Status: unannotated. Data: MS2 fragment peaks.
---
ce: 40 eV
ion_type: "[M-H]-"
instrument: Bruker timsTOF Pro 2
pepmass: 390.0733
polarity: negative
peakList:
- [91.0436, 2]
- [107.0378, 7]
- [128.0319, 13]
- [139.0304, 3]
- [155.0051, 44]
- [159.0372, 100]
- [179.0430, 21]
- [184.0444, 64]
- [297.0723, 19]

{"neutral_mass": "391.0802", "precursor_ion": "C18H14F2N3O3S-", "formula": "C18H15F2N3O3S", "name": "1-(2,4-difluorophenyl)-N-[4-(ethanesulfonyl)phenyl]-1H-pyrazole-4-carboxamide", "smiles": "CCS(=O)(=O)c1ccc(NC(=O)c2cnn(-c3ccc(F)cc3F)c2)cc1"}
